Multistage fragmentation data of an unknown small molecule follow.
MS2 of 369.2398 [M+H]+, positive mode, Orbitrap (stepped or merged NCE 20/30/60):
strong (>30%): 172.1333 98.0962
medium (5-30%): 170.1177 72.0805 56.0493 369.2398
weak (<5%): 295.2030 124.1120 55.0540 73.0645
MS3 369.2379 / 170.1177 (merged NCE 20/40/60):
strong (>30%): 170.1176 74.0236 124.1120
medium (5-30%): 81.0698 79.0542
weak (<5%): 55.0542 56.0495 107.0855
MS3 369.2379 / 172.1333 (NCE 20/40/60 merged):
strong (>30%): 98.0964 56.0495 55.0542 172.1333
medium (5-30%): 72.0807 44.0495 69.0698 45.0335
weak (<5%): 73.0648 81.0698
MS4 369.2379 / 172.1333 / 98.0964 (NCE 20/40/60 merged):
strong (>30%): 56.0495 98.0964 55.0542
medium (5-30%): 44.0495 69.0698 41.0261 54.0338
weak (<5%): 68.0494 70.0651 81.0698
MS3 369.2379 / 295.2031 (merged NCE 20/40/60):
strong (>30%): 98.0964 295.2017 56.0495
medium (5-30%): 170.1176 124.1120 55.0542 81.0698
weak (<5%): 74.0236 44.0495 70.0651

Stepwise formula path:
C19H33N2O5+, minus C10H17NO3 gives C9H16NO2+
C19H33N2O5+, minus C10H15NO3 gives C9H18NO2+, minus C3H6O2 gives C6H12N+
C19H33N2O5+, minus C3H6O2 gives C16H27N2O3+
What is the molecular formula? C19H32N2O5
Candidate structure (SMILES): C12CCCCC1CC(C(=O)O)N2C(=O)C(C)NC(CCC)C(=O)OCC
What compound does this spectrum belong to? Perindopril
